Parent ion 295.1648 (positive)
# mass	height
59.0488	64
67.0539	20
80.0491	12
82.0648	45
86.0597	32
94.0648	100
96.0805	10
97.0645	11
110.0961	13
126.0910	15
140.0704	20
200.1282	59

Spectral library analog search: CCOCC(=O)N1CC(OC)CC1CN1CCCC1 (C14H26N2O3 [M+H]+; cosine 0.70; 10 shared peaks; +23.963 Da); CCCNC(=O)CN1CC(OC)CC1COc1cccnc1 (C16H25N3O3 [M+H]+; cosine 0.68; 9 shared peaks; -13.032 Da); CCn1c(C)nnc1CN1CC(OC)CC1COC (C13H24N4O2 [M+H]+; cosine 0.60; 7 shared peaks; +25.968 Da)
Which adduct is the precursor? [M+H]+
Chemical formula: C15H22N2O4
What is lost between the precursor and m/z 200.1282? C5H5NO
Structural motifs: amide; methoxy; pyridine; pyrrolidine
Canonical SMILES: CCOCC(=O)N1CC(OC)CC1COc1cccnc1
MS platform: Orbitrap ID-X
Which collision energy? NCE 60%
